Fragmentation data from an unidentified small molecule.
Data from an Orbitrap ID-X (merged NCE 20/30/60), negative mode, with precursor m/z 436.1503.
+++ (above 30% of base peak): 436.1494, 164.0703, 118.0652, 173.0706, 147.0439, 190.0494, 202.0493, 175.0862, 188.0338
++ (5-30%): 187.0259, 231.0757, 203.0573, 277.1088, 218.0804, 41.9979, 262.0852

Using [M-H]-, the arithmetic 436.1503 + 1.0073 gives 437.1576 Da for M.
Candidates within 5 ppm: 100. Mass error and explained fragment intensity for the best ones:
C17H24N7O5P -0.2 ppm, 100%
C16H20FN9O5 +1.0 ppm, 100%
C23H23N3O6 -2.5 ppm, 100%
Rather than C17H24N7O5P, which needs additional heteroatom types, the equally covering C23H23N3O6 is selected (-2.5 ppm, RDBE 14).
Product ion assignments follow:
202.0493 C11H8NO3-, loss of C12H14N2O3
190.0494 C10H8NO3-, loss of C13H14N2O3
173.0706 C10H9N2O-, loss of C13H13NO5
164.0703 C9H10NO2-, loss of C14H12N2O4
118.0652 C8H8N-, loss of C15H14N2O6
Cleaved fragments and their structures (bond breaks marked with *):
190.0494 *C(=O)NC(Cc1ccccc1)C(=O)O
164.0703 *NC(Cc1ccccc1)C(=O)O
118.0652 *NC(*)Cc1ccccc1
ID: COc1ccc(-c2ccc(=O)n(CC(=O)NC(Cc3ccccc3)C(=O)O)n2)cc1OC  FORMULA: C23H23N3O6
